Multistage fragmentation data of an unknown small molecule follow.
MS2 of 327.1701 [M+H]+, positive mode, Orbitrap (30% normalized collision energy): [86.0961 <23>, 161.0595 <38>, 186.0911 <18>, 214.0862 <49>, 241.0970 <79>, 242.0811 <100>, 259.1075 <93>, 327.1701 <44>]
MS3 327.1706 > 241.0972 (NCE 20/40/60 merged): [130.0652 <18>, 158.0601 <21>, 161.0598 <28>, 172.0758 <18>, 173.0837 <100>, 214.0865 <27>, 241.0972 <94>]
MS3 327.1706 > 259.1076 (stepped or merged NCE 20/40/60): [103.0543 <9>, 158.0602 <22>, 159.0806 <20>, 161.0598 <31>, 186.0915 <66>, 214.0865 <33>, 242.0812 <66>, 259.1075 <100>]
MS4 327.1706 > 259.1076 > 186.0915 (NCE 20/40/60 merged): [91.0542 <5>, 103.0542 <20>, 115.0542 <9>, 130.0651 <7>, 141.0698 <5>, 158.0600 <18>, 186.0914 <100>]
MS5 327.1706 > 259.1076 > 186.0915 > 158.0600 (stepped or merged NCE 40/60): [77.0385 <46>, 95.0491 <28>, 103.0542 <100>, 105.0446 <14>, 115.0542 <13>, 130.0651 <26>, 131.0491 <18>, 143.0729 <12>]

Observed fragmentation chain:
C19H23N2O3+ -(C5H10O)-> C14H13N2O2+
C19H23N2O3+ -(C5H8)-> C14H15N2O3+ -(C2H3NO2)-> C12H12NO+ -(C2H4)-> C10H8NO+
Neutral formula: C19H22N2O3
Tentative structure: CC1Cc2cc(-c3cc(CC(=O)NC4CCCC4)no3)ccc2O1
